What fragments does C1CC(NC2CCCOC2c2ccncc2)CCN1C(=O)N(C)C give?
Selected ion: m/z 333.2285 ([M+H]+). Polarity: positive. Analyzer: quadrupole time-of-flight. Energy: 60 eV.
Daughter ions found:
72.046 999
80.051 261
81.071 118
82.066 404
84.082 390
92.050 438
93.058 450
108.082 92
110.061 216
110.097 384
134.061 373
205.098 304
Ion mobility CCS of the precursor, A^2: 176.4
